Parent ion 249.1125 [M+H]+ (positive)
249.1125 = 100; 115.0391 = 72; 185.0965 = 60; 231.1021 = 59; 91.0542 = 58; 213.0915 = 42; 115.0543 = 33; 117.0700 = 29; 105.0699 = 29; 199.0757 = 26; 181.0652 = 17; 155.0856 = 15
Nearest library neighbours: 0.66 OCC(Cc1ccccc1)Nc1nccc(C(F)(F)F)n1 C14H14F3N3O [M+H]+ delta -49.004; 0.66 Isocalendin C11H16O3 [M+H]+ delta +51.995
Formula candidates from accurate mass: C14H16O4 (+1.5 ppm), C12H18F2OS (+2.3 ppm), C11H17FO5 (-3.1 ppm), C9H17ClN4O2 (+4.9 ppm); 7 CHNOPSFCl formulas within 5 ppm
What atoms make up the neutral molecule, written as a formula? C14H16O4
Assign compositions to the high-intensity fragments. 231.1021 C14H15O3+, 185.0965 C13H13O+, 115.0391 C5H7O3+
Assign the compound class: Phenylpropanoids and polyketides > Kavalactones
NPClassifier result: Shikimates and Phenylpropanoids > Styrylpyrones
Can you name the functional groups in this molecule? lactone; alcohol; methoxy; benzene ring
Inferred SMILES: COC1=CC(=O)OC(CCc2ccccc2)C1O
Library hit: (+)-Dihydrokawain-5-ol
What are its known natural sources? Piper methysticum, Piper majusculum, Piper peltatum and 3 more
MS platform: Orbitrap ID-X
Which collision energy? NCE 15%
